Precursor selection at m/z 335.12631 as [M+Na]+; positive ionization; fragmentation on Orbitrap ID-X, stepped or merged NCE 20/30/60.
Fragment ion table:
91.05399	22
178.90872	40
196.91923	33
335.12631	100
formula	C19H20O4
smiles	CCCCOC(=O)c1ccccc1C(=O)OCc1ccccc1
name	Benzyl butyl phthalate
